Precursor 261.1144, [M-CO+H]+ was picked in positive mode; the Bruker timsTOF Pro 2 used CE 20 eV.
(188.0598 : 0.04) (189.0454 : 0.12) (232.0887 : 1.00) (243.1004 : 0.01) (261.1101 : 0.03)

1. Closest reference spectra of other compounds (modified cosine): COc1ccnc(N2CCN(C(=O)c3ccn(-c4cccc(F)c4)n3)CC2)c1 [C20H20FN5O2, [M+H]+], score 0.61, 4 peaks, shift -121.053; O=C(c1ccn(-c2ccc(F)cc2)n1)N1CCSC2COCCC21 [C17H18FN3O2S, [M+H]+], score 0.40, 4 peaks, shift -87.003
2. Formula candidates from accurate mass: C14H13FN4O2 (-0.7 ppm), C9H16F4N4S (-4.0 ppm), C6H18ClFN8S (-9.5 ppm); 38 CHNOPSFCl formulas within 10 ppm
3. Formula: C14H13FN4O2
4. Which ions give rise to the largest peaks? 232.0887 C12H11FN3O+; 189.0454 C10H6FN2O+
5. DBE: 10
6. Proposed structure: O=C1CN(C(=O)c2ccn(-c3ccc(F)cc3)n2)CCN1
